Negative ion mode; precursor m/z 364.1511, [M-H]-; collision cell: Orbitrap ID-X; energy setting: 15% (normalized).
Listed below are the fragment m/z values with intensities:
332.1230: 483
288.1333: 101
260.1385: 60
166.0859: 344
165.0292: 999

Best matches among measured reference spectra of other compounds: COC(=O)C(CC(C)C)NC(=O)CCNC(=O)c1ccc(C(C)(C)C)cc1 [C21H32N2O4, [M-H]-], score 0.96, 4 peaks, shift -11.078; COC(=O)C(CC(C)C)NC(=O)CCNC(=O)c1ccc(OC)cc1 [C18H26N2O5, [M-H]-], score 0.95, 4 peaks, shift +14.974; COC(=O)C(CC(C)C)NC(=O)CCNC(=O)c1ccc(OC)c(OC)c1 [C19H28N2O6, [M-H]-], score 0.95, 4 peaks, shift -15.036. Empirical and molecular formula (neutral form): C17H23N3O6. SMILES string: COC(=O)C(CC(C)C)NC(=O)CCNC(=O)c1ccc([N+](=O)[O-])cc1.
